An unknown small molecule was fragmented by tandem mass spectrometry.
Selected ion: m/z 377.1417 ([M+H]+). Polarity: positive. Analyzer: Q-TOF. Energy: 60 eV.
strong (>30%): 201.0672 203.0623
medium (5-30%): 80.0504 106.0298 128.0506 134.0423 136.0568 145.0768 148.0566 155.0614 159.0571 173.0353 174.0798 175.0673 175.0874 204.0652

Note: [M+H]+ assumed; M = 377.1417 - 1.0073 = 376.1344 Da.
123 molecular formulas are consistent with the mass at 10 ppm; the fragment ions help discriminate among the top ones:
C18H18F2N4O3 -0.7 ppm, 100%
C12H19F2N8O2P +2.0 ppm, 100%
C19H22FN2O3P -2.1 ppm, 100%
C21H17FN4O2 +2.3 ppm, 100%
Same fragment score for C21H17FN4O2 and C18H18F2N4O3; reported formula C21H17FN4O2 (error +2.3 ppm, RDBE 15).
So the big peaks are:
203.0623 C11H8FN2O+, loss of C10H10N2O
201.0672 C11H9N2O2+, loss of C10H9FN2
175.0673 C10H8FN2+, loss of C11H10N2O2
173.0353 C9H5N2O2+, loss of C12H13FN2
Best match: N-(2-cyclopropyl-1,3-benzoxazol-6-yl)-1-(2-fluorophenyl)-5-methyl-1H-pyrazole-4-carboxamide (C21H17FN4O2), SMILES Cc1c(C(=O)Nc2ccc3nc(C4CC4)oc3c2)cnn1-c1ccccc1F
Be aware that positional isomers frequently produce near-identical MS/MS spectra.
